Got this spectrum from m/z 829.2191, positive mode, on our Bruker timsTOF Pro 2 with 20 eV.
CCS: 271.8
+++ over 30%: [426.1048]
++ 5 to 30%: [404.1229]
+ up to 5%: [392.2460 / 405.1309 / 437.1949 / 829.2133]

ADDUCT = [2M+Na]+
FORMULA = C20H16F3N3O3
PRECURSOR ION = C40H32F6N6NaO6+
